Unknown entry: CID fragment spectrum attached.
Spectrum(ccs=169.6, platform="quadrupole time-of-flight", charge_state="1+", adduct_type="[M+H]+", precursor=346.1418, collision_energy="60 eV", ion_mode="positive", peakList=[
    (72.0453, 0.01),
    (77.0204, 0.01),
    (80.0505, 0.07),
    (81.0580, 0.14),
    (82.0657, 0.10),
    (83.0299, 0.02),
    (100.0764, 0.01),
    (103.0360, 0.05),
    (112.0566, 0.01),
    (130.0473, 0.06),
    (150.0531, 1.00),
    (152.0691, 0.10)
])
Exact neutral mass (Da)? 345.1334. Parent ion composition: C12H23F3N3O3S+. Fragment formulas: 152.0691 C6H9F3N+, 150.0531 C6H7F3N+, 103.0360 C5H5F2+, 82.0657 C5H8N+, 81.0580 C5H7N+. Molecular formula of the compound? C12H22F3N3O3S. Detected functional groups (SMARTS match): amide; tertiary amine; sulfonamide; pyrrolidine; trifluoromethyl. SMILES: CN(C)C(=O)CCN1CC(C(F)(F)F)C(S(=O)(=O)N(C)C)C1. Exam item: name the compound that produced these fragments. 3-[(3S,4S)-3-(dimethylsulfamoyl)-4-(trifluoromethyl)pyrrolidin-1-yl]-N,N-dimethylpropanamide.
